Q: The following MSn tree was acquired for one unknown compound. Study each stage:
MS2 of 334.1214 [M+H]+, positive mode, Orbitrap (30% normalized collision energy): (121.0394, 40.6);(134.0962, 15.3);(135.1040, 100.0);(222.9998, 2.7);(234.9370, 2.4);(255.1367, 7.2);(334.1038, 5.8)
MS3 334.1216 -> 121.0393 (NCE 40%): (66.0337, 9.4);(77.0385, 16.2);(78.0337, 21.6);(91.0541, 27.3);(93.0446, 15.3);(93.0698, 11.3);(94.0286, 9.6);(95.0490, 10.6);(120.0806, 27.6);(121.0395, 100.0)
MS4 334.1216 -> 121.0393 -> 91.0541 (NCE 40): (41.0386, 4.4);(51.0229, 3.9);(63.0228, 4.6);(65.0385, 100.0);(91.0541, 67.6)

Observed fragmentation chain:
C16H20N3O3S+ -(C10H15NO2S)-> C6H5N2O+
{"formula": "C16H19N3O3S", "smiles": "Cc1ccc(C)c(N(CC(=O)Nc2cccnc2)S(C)(=O)=O)c1", "name": "2-[2,5-dimethyl(methylsulfonyl)anilino]-N-(3-pyridinyl)acetamide"}
